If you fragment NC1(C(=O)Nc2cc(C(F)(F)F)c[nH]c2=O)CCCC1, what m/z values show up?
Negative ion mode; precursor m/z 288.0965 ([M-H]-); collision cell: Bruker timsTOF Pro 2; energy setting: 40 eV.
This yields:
|mass/charge|rel_int|annotation|
|---|---|---|
|176.0204|1000|C6H3F3N2O-|
|177.0284|815|C6H4F3N2O-|
|157.0217|652|C6H3F2N2O-|
|288.0983|607|C12H13F3N3O2-|
|184.0094|568|C7H2F2N2O2-|
|187.0124|357|C7H2F3N2O-|
|148.0255|149|C5H3F3N2-|
|167.0056|118|C7HF2N2O-|
|201.0157|93||
|220.0875|45|C11H11FN3O-|
|203.0078|44|C7H2F3N2O2-|
|150.0186|28||
|119.0054|22||
